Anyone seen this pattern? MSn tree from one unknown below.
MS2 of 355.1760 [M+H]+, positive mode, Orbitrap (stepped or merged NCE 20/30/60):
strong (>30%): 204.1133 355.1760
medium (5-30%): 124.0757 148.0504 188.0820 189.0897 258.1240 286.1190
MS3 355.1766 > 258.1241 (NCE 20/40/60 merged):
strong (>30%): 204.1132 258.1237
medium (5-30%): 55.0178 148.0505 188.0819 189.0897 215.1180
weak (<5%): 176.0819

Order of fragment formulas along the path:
C19H23N4O3+ -(C5H7NO)-> C14H16N3O2+
Which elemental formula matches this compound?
C19H22N4O3
SMILES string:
CC1CCCc2cc(-c3noc(C4CC(=O)N(C5CC5)C4)n3)c(=O)[nH]c21
